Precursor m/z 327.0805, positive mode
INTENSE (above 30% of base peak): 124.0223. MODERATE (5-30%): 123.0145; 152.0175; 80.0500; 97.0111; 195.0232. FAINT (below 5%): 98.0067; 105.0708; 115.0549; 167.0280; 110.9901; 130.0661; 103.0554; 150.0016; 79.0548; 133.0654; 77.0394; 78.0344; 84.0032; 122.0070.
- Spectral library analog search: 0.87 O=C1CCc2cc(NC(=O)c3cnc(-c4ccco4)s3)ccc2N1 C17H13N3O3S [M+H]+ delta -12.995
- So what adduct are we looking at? [M+H]+
- Molecular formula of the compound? C17H14N2O3S
- Parent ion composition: C17H15N2O3S+
- From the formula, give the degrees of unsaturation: 12
- Compound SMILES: O=C(NC1c2ccccc2CC1O)c1cnc(-c2ccco2)s1
- Which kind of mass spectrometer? Bruker timsTOF Pro 2
- Collision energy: 60 eV
- Collision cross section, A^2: 180.3
